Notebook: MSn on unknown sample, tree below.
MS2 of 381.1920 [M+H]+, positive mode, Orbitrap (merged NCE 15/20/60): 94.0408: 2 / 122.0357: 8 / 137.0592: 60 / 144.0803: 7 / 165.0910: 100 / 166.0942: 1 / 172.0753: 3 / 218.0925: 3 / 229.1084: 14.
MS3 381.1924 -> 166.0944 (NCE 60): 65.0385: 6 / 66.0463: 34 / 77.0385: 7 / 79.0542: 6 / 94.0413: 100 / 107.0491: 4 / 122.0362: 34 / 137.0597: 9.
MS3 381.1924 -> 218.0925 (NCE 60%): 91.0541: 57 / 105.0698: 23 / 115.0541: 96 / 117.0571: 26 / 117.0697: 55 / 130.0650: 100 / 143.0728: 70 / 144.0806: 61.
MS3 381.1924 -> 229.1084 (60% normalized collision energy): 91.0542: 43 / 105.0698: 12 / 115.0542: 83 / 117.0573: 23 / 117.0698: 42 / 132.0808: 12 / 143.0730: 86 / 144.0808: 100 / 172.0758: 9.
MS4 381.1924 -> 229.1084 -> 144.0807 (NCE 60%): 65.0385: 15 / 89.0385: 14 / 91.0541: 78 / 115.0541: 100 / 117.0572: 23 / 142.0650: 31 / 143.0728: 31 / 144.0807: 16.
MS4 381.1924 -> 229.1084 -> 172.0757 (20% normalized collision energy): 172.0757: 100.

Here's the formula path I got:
C21H25N4O3+ -(C9H12O2)-> C12H13N4O+ -(C2H3N3O)-> C10H10N+
C21H25N4O3+ -(C9H12O2)-> C12H13N4O+ -(CH3N3)-> C11H10NO+
Deduce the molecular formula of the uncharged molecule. C21H24N4O3
Please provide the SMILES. CCOc1cc(CNC(=O)c2cn(-c3ccc(C)c(C)c3)nn2)ccc1OC
